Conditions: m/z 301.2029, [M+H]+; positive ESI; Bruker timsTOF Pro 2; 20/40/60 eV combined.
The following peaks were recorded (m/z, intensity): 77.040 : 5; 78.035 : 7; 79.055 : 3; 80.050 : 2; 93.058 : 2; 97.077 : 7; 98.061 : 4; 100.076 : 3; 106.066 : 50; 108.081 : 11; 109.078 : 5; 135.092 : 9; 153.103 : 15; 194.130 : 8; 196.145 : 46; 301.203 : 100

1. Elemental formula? C17H24N4O
2. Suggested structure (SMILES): Cc1cc(C)n(CC2CN(C(C)c3cccnc3)CCO2)n1
